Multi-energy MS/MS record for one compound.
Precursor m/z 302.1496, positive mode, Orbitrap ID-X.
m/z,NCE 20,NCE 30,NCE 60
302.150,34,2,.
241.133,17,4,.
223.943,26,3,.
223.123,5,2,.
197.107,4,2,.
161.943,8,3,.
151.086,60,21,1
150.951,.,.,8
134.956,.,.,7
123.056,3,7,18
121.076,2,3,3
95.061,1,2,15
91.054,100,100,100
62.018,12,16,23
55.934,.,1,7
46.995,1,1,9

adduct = [M+H]+
formula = C16H19N3O3
smiles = Cn1cc(C2CCOC2C(=O)NOCc2ccccc2)cn1
